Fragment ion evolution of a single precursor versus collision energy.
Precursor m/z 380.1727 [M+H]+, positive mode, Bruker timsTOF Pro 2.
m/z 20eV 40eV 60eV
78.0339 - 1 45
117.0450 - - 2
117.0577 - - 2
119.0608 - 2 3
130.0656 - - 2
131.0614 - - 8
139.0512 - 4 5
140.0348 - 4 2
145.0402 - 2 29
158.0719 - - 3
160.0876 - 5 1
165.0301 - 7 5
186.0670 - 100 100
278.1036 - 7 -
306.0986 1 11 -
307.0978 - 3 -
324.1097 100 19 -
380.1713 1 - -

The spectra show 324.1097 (C16H14N5O3+) as the strongest signal at low energy, with 186.0670 (C10H8N3O+) taking its place at high energy.
1. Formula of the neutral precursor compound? C20H21N5O3
2. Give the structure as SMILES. Cc1c(C(=O)Nc2cncc(C(=O)OC(C)(C)C)c2)cnn1-c1ccccn1
